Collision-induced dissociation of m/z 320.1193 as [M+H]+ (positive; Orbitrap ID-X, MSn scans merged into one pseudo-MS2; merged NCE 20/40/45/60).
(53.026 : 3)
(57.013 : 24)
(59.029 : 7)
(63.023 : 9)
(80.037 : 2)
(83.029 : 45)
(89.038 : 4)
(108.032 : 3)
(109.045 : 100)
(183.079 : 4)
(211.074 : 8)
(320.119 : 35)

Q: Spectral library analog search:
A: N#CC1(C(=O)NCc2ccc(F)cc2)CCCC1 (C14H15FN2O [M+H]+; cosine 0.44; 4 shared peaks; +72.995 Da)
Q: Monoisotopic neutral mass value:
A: 319.1121
Q: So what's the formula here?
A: C19H14FN3O
Q: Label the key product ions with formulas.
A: 211.074 C12H9N3O+; 183.079 C11H9N3+; 109.045 C7H6F+; 89.038 C7H5+
Q: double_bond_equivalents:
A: 14
Q: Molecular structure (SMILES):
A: O=c1c2cc(-c3ccccc3)nn2ccn1Cc1ccccc1F
